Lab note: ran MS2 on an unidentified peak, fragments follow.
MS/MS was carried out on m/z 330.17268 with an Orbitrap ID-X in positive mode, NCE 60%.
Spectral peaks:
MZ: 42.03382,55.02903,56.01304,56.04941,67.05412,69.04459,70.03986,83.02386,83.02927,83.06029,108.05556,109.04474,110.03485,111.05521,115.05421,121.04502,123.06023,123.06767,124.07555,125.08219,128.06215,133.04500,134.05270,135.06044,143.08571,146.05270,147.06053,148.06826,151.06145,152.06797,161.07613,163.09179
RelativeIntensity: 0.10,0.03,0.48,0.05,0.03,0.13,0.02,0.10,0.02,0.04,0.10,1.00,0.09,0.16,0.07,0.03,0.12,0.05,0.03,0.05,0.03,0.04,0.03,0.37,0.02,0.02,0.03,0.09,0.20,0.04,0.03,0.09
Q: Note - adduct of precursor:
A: [M+H]+
Q: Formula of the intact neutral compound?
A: C17H20FN5O
Q: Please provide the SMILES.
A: c1cc(F)ccc1CC1(CNC(=O)N2CCn3ncnc3C2)CC1
